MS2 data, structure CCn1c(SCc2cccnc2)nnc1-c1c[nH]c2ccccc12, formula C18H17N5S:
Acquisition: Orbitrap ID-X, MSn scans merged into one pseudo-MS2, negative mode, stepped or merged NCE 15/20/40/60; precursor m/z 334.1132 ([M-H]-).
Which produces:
strong (>30%): 141.0459 242.0633 [C12H10N4S-]
medium (5-30%): 57.9755 127.0428
weak (<5%): 65.0145 214.0316 [C10H6N4S-] 227.0395 [C11H7N4S-] 241.0552 [C12H9N4S-]
